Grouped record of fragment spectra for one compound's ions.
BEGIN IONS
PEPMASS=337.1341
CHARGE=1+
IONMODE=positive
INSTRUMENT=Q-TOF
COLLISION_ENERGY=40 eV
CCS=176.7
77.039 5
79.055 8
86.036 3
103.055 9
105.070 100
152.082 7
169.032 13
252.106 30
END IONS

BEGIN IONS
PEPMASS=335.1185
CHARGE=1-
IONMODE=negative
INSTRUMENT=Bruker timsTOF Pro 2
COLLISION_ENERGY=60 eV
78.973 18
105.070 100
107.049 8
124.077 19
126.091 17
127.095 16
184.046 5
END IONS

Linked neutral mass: 336.1268 from 337.1341 as [M+H]+; 336.1258 from 335.1185 as [M-H]-
{"formula": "C15H20N4O3S", "fragments": "from the [M+H]+ precursor, 252.106 C13H18NO2S+; 169.032 C8H9O2S+; 105.070 C8H9+; 103.055 C8H7+; 79.055 C6H7+", "smiles": "CCc1ccccc1S(=O)(=O)N1CCCCC1c1nc(=O)[nH][nH]1"}
